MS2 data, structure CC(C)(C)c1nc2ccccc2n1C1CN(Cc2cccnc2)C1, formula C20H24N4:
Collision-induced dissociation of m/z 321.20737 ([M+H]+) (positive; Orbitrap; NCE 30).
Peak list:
strong (>30%): 92.04905 106.06472 147.09125
medium (5-30%): 42.03365 120.08034 321.20712
weak (<5%): 187.12262
